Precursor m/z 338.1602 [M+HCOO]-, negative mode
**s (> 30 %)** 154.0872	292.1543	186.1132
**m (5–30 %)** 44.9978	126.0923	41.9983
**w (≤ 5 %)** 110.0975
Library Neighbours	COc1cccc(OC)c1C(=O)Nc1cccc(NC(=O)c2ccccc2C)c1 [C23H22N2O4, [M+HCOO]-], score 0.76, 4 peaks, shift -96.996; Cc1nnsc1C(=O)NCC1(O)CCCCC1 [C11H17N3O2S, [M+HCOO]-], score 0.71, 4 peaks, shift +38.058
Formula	C16H23NO4
Fragments	292.1543 C16H22NO4-; 186.1132 C9H16NO3-; 154.0872 C8H12NO2-; 126.0923 C7H12NO-; 44.9978 CHO2-
Neutral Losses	CH2O2 (formic acid from the adduct) to 292.1543
Name	Defensamide
Smiles	CCCCCC(=O)NC(Cc1ccc(O)cc1)C(=O)OC
Instrument	Orbitrap ID-X, MSn scans merged into one pseudo-MS2
Collision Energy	merged NCE 15/20/40/60
